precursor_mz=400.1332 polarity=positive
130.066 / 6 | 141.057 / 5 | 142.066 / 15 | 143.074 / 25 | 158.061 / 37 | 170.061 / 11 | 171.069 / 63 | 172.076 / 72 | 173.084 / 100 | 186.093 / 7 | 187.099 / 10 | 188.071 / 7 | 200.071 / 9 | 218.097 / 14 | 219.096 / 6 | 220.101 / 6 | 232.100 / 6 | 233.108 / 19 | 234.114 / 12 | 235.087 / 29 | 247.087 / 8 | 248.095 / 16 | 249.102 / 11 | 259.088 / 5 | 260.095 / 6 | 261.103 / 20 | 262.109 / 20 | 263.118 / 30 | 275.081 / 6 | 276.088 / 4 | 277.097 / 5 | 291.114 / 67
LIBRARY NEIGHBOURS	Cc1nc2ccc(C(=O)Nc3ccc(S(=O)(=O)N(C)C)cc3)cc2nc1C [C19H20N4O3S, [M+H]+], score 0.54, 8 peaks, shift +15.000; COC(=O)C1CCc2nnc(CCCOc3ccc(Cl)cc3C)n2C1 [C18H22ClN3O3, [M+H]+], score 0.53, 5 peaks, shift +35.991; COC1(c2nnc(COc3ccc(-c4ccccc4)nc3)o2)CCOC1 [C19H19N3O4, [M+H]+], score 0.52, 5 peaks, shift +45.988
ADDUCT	[M+H]+
FORMULA	C20H21N3O4S
GROUPS	amide; methoxy; sulfonamide; benzene ring; pyridine
SMILES	COc1ccc2nc(C)cc(C(=O)Nc3ccc(S(=O)(=O)N(C)C)cc3)c2c1
INSTRUMENT	Bruker timsTOF Pro 2
COLLISION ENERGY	60 eV
CCS	197.2
